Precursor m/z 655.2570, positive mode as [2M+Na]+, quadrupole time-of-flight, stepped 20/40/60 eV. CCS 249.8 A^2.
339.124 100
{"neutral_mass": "316.1336", "formula": "C16H17FN4O2"}
